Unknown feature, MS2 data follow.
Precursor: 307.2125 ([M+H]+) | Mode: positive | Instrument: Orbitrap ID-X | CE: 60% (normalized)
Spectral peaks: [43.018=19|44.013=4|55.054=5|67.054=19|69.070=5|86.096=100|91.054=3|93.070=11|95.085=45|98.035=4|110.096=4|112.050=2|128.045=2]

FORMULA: C16H26N4O2
SMILES: Cc1nc(C(=O)NCC2(N3CCCCC3)CCCCC2)no1
